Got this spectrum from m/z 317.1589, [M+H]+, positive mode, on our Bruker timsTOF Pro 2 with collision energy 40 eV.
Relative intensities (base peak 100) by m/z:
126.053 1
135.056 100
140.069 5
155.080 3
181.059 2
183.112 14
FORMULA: C14H19F3N4O
SMILES: Cc1cc(NC(=O)N2CCCN(CC(F)(F)F)CC2)ccn1
